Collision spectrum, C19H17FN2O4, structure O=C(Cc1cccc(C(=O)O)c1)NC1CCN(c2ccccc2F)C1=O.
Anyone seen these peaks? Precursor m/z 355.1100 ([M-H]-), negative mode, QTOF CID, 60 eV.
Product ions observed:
mz: [146.040, 135.045, 118.028, 117.034, 116.050, 110.041, 91.056, 90.036]
intensity: [26.9, 29.3, 7.1, 34.8, 22.6, 100.0, 73.1, 22.9]
